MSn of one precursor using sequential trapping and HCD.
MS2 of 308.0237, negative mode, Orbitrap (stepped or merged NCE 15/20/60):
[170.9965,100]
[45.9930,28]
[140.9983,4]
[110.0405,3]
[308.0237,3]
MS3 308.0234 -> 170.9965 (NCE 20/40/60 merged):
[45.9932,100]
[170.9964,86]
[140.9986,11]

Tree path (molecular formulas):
C13H8ClFN3O3- -(C7H4FNO)-> C6H4ClN2O2-
Adduct:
[M-H]-
Neutral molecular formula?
C13H9ClFN3O3
Inferred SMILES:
O=C(Nc1ccc(F)cc1)Nc1ccc(Cl)c([N+](=O)[O-])c1
Which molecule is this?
DTHIB
